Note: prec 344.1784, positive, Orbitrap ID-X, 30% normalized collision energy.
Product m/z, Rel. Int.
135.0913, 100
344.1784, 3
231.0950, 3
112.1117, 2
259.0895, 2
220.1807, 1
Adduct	[M+H]+
Neutral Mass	343.1718
Formula	C19H25N3OS
Fragments	135.0913 C8H11N2+
Smiles	Cn1nc(CN(C(=O)Cc2cccs2)C2CCCC2)cc1C1CC1
